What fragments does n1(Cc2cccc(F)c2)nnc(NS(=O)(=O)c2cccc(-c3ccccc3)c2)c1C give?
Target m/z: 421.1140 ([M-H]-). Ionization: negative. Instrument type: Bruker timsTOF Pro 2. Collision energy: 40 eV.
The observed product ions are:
153.0706 : 83
169.0658 : 9
217.0331 : 100 C12H9O2S-
CCS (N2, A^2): 202.3
